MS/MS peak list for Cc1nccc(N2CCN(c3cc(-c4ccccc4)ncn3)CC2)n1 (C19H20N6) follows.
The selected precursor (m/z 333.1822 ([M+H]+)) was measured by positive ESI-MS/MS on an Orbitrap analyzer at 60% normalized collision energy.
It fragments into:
# big peaks (> 30 %)
224.118 162.103
# mid-size peaks (5–30 %)
136.087 198.103 146.060 70.065 93.045 109.076
# small peaks (≤ 5 %)
95.060 171.092 128.049 209.095 68.049
